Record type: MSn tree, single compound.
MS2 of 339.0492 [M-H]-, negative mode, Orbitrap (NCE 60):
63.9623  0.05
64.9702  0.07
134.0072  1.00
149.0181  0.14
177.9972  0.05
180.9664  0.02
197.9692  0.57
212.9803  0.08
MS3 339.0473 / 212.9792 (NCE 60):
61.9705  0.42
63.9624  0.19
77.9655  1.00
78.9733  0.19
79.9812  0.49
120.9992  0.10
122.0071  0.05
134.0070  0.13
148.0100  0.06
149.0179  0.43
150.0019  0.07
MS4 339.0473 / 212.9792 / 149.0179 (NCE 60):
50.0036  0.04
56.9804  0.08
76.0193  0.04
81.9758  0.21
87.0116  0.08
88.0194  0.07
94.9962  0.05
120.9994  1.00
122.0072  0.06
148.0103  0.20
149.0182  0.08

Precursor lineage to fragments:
C14H15N2O4S2-, minus C7H10O2 gives C7H5N2O2S2-
{"formula": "C14H16N2O4S2", "smiles": "CCC1C(C(=O)O)CCN1S(=O)(=O)c1cnc2ccsc2c1"}
